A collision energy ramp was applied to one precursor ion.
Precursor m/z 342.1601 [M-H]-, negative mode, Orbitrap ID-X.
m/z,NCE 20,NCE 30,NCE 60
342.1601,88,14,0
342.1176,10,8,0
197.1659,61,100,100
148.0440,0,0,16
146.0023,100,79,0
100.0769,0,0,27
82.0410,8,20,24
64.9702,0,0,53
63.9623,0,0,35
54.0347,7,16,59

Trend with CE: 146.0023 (C3H4N3O2S-) dominant early, 197.1659 (C11H21N2O-) dominant late.
fragments: 197.1659 C11H21N2O-; 148.0440 C5H10NO2S-; 146.0023 C3H4N3O2S-; 100.0769 C5H10NO-; 82.0410 C3H4N3-; 64.9702 HO2S-; 63.9623 O2S-; 54.0347 C3H4N-
formula: C14H25N5O3S
smiles: Cn1nncc1S(=O)(=O)N1CCCC(CNC(=O)C(C)(C)C)C1
